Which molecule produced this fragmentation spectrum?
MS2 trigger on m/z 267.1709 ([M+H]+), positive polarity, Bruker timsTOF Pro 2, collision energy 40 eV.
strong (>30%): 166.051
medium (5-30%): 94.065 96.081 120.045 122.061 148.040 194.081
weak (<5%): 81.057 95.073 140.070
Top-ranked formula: C14H22N2O3
Report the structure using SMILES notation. CCOC(=O)c1c(C)[nH]c(C(=O)NC(C)(C)C)c1C
